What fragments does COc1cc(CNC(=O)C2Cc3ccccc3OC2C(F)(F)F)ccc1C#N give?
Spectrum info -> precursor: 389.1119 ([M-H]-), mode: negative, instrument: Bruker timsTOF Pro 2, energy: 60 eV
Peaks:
>30% | 131.038 [C8H5NO-] 227.027
5-30% | 93.035 [C6H5O-] 113.040 [C9H5-] 117.021 [C7H3NO-] 141.034 [C10H5O-] 143.025 [C8H3N2O-] 155.038 [C10H5NO-] 156.033 [C9H4N2O-] 193.040 200.038 241.042 285.068
<5% | 128.039 213.047 257.071 [C17H9N2O-]
CCS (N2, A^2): 185.8
